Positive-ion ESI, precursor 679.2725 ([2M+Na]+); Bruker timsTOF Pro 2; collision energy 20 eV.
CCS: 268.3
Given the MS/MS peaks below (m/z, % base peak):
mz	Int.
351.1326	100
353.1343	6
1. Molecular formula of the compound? C18H20N2O4
2. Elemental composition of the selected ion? C36H40N4NaO8+
3. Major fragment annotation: 351.1326 C18H20N2NaO4+
